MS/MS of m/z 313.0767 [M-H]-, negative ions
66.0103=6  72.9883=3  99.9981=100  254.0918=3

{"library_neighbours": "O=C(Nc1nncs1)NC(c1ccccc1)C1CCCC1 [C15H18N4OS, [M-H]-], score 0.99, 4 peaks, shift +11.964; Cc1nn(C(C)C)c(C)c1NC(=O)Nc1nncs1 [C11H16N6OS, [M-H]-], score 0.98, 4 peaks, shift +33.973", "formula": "C15H14N4O2S", "groups": "methoxy, urea, benzene ring", "smiles": "COc1ccc2ccccc2c1CNC(=O)Nc1nncs1", "instrument": "Bruker timsTOF Pro 2", "collision_energy": "40 eV", "ccs": "176.3"}
